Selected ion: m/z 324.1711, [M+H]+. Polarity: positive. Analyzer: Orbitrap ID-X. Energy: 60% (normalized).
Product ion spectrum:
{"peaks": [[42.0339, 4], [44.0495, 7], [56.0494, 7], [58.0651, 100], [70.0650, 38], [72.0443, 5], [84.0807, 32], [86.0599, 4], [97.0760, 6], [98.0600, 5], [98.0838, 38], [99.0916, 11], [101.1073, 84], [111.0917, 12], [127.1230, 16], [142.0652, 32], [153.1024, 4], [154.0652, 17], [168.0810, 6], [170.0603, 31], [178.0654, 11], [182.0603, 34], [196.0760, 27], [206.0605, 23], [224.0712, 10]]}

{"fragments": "182.0603 C12H8NO+, 101.1073 C5H13N2+, 98.0838 C5H10N2+, 70.0650 C4H8N+, 58.0651 C3H8N+", "diagnostic_ions": "70.0650 = pyrrolinium (proline/pyrrolidine immonium)", "formula": "C19H21N3O2", "rdbe": "11", "smiles": "CN1CCN(C2CC(=O)N(c3cccc4ccccc34)C2=O)CC1"}
